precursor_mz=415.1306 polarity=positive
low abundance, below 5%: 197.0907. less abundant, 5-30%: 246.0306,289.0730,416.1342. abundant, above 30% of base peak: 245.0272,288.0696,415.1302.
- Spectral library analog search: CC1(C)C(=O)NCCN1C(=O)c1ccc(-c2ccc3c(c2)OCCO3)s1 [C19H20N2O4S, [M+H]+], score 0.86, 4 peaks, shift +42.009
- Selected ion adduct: [M+H]+
- MONOISOTOPIC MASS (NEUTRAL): 414.1225
- Formula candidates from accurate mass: C10H24F2N4O9S (+0.3 ppm), C16H28ClF5S2 (-1.9 ppm), C19H21F3N2O3S (+2.0 ppm), C16H22N4O7S (+5.8 ppm), C17H29ClFO4PS (+8.8 ppm); 214 CHNOPSFCl formulas within 10 ppm
- Deduce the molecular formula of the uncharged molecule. C19H21F3N2O3S
- Ion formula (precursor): C19H22F3N2O3S+
- Annotated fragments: 288.0696 C15H14NO3S+; 245.0272 C13H9O3S+
- Structure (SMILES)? C(C)N(CCNC(=O)c1ccc(-c2ccc3c(c2)OCCO3)s1)CC(F)(F)F
- Instrument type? Bruker timsTOF Pro 2
- CE: 20 eV
- Collision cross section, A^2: 197.7
